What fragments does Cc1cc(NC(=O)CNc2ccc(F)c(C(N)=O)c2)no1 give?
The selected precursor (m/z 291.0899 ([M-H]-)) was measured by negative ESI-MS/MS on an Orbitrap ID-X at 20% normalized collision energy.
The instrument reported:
97.0402, 999 <C4H5N2O->
248.0834, 851 <C12H11FN3O2->
206.0726, 611
41.9980, 268 <CNO->
291.0898, 206 <C13H12FN4O3->
249.0788, 158 <C11H10FN4O2->
190.0539, 141
